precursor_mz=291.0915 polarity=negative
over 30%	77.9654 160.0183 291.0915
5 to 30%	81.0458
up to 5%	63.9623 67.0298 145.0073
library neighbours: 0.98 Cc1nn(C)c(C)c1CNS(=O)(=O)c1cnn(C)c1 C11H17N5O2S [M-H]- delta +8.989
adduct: [M-H]-
neutral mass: 292.0994
formula: C13H16N4O2S
fragments: 160.0183 C4H6N3O2S-; 145.0073 C4H5N2O2S-; 81.0458 C4H5N2-; 77.9654 NO2S-; 63.9623 O2S-
groups: primary amine, sulfonamide, benzene ring, imidazole
smiles: Cn1cnc(S(=O)(=O)NC2Cc3ccccc3C2N)c1
instrument: Orbitrap ID-X, MSn scans merged into one pseudo-MS2
collision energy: merged NCE 20/40/45/60
